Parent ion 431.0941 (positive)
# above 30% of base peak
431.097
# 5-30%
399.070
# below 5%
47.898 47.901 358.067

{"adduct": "[M+H]+", "candidate_formulas": "C20H19ClN4O3S (+0.4 ppm), C20H18F4O4S (+1.5 ppm), C12H16FN10O3PS (+4.4 ppm); 164 CHNOPSFCl formulas within 5 ppm", "formula": "C20H19ClN4O3S", "precursor_ion": "C20H20ClN4O3S+", "smiles": "COC(=O)CC1N=C(c2ccc(Cl)cc2)c2c(sc(CO)c2C)-n2c(C)nnc21", "instrument": "Orbitrap ID-X", "collision_energy": "NCE 15%"}
